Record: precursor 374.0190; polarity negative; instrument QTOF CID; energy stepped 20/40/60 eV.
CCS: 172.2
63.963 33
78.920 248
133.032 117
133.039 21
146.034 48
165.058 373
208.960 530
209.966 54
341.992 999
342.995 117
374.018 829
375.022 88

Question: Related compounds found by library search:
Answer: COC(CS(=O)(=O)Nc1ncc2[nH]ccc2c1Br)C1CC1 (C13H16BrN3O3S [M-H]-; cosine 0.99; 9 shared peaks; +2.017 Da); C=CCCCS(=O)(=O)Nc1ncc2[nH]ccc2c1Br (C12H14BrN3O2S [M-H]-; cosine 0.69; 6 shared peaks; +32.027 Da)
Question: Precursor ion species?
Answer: [M-H]-
Question: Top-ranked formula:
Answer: C13H18BrN3O3S
Question: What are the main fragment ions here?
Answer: 341.992 C12H13BrN3O2S-, 165.058 C6H13O3S-, 78.920 Br-
Question: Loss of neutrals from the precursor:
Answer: CH4O (methanol) to 341.992
Question: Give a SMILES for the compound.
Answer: COC(CS(=O)(=O)Nc1ncc2[nH]ccc2c1Br)C(C)C
